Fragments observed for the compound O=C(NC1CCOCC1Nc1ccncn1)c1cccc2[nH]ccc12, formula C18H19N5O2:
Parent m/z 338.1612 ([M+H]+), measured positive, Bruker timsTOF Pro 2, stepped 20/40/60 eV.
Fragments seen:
# m/e;Relative;Annotation
338.1628;1.00;C18H20N5O2+
144.0452;0.92;C9H6NO+
116.0500;0.46;C8H6N+
178.0981;0.13;C9H12N3O+
320.1518;0.09;C18H18N5O+
195.1248;0.06;C9H15N4O+
89.0390;0.05;
96.0560;0.05;C4H6N3+
108.0558;0.04;C5H6N3+
150.0671;0.02;C7H8N3O+
CCS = 185.1
